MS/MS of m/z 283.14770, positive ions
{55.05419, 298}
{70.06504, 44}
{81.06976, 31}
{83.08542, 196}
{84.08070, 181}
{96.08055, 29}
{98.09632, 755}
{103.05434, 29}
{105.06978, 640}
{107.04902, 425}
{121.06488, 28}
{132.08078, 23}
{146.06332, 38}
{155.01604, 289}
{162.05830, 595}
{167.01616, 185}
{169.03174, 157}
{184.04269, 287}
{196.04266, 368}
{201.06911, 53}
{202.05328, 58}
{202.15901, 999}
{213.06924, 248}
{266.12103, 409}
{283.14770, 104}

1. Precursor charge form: [M+H]+
2. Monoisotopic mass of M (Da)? 282.1402
3. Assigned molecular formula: C14H22N2O2S
4. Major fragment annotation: 266.12103 C14H20NO2S+; 196.04266 C9H10NO2S+; 162.05830 C6H12NO2S+; 105.06978 C8H9+; 98.09632 C6H12N+
5. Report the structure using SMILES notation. CC1CCCCN1S(=O)(=O)c1ccc(CCN)cc1
6. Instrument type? Orbitrap ID-X
7. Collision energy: NCE 30
